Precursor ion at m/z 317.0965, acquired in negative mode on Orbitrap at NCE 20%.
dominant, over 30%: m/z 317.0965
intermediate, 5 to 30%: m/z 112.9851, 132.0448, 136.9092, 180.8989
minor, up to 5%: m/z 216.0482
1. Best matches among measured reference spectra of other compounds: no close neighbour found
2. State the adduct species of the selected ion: [M-H]-
3. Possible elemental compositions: C16H18N2O3S (-0.1 ppm), C19H14F4 (+1.9 ppm), C17H11FN6 (+2.7 ppm), C13H16F2N2O5 (+3.3 ppm); 33 CHNOPSFCl formulas within 5 ppm
4. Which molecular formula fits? C16H18N2O3S
5. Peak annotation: 216.0482 C12H10NOS-; 132.0448 C8H6NO-
6. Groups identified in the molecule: amide, methoxy, benzene ring, thiophene
7. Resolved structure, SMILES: COCCNC(=O)Cc1ccc(NC(=O)c2ccsc2)cc1
